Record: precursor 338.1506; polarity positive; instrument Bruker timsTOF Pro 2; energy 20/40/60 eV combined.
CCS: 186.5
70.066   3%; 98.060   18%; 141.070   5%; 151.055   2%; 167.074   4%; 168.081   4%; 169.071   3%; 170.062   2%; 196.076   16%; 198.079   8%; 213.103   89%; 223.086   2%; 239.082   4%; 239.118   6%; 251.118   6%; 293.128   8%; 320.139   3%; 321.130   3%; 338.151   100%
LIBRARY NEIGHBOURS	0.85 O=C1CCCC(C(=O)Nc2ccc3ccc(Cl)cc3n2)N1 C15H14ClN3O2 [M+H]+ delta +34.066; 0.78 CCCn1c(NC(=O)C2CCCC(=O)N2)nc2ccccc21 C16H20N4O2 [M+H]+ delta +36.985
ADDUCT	[M+H]+
CANDIDATE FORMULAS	C19H19N3O3 (+2.0 ppm), C8H22ClF2N7O3 (-2.2 ppm), C12H16FN9O2 (+6.6 ppm), C12H24N3O6P (+9.1 ppm), C17H18F3N3O (+9.3 ppm); 49 CHNOPSFCl formulas within 10 ppm
FORMULA	C19H19N3O3
FRAGMENTS	293.128 C18H17N2O2+; 213.103 C13H13N2O+; 198.079 C12H10N2O+; 196.076 C13H10NO+; 98.060 C5H8NO+
GROUPS	amide; lactam; benzene ring; pyridine
SMILES	O=C1CCCC(C(=O)Nc2cccc(-c3ccc4c(c3)CCO4)n2)N1
